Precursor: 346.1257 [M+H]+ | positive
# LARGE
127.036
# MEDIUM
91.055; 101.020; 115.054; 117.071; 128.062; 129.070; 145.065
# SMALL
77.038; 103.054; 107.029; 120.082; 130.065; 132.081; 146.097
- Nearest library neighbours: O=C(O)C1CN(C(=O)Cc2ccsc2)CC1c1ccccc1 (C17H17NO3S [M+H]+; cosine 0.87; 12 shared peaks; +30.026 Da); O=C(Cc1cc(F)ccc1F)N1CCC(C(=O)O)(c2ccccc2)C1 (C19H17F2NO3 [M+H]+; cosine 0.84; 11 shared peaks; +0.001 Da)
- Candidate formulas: C14H15N7O4 (-0.4 ppm), C19H17F2NO3 (+2.2 ppm), C13H19N3O8 (+3.5 ppm), C11H21F2N3O5S (+4.1 ppm), C14H16ClN9 (-9.5 ppm); 67 CHNOPSFCl formulas within 10 ppm
- Chemical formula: C19H17F2NO3
- Major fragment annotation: 145.065 C10H9O+; 129.070 C10H9+; 128.062 C10H8+; 127.036 C7H5F2+; 115.054 C9H7+; 107.029 C7H4F+
- Inferred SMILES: c1(CC(=O)N2CC(C(=O)O)C(c3ccccc3)C2)c(F)cccc1F
- Can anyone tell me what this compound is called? rac-(3R,4R)-1-[2-(2,6-difluorophenyl)acetyl]-4-phenylpyrrolidine-3-carboxylic acid
- Which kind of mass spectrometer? Bruker timsTOF Pro 2
- Which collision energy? 60 eV
- Collision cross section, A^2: 176.3
